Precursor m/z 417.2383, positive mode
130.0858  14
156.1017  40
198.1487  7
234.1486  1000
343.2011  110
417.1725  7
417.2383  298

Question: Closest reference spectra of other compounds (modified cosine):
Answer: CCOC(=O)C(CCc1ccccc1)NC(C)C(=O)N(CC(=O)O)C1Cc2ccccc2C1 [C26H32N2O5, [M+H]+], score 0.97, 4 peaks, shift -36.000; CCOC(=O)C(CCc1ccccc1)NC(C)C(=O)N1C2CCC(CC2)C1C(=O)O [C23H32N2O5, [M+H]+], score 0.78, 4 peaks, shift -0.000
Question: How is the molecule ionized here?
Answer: [M+H]+
Question: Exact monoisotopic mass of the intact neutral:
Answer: 416.2311
Question: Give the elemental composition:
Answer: C23H32N2O5
Question: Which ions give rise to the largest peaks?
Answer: 343.2011 C20H27N2O3+, 234.1486 C14H20NO2+, 156.1017 C8H14NO2+
Question: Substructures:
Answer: carboxylic acid, ester, amide, secondary amine, benzene ring, pyrrolidine
Question: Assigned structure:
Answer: CCOC(=O)C(CCc1ccccc1)NC(C)C(=O)N1C(C(=O)O)CC2CCCC21
Question: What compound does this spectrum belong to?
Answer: Ramipril (Altace)
Question: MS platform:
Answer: Orbitrap ID-X
Question: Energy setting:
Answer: NCE 20
